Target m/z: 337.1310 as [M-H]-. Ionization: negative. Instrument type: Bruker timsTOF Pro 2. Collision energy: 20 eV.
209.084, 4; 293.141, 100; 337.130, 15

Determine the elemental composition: C18H18N4O3. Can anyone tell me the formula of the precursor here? C18H17N4O3-. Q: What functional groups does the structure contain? carboxylic acid, methoxy, benzene ring, pyrrolidine, pyrazole, pyrimidine. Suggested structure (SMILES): n12nccc1nc(-c1ccccc1)cc2N1CCC(OC)(C(=O)O)C1.
